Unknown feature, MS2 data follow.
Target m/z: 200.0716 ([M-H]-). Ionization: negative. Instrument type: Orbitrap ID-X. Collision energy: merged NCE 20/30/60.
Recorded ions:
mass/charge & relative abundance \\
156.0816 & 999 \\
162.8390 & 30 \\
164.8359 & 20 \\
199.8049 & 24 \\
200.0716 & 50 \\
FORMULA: C12H11NO2
SMILES: c12ccc(C)cc1nc(C)c(C(=O)O)c2
